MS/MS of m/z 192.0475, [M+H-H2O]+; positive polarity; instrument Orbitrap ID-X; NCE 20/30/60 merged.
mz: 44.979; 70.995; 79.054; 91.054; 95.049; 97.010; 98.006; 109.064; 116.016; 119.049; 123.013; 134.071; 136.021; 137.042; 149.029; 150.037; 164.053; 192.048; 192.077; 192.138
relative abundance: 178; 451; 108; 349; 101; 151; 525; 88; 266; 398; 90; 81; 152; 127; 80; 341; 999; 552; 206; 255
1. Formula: C10H11NO2S
2. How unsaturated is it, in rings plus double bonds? 6
3. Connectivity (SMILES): O=C(O)C1C2CCC1(c1cscn1)C2
